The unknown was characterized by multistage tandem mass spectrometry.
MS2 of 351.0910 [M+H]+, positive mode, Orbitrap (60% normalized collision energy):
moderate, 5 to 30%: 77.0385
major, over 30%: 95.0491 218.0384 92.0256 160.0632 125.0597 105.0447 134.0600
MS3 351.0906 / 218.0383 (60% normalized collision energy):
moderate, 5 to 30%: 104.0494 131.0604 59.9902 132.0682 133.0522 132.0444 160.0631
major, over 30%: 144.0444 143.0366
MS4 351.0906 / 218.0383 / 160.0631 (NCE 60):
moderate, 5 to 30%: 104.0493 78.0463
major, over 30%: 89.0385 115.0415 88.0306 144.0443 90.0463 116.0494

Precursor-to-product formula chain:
C18H15N4O2S+, minus C8H7NO gives C10H8N3OS+
FORMULA	C18H14N4O2S
SMILES	o1c(-c2nnc3n2NC(c2ccc(OC)cc2)S3)cc2ccccc12
